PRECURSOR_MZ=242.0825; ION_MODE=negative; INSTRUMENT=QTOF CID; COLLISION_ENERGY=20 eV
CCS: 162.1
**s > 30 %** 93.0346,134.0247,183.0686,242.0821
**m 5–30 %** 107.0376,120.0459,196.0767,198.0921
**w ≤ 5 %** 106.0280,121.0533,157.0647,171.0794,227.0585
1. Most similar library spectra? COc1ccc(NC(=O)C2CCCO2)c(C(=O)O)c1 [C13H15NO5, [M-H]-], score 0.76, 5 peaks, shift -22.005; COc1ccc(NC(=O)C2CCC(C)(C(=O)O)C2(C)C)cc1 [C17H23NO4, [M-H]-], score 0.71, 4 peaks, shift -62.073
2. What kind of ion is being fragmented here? [M-H]-
3. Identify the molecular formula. C14H13NO3
4. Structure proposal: c1cc(N(C)C(=O)Oc2ccccc2)ccc1O
5. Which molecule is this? phenyl N-(4-hydroxyphenyl)-N-methylcarbamate
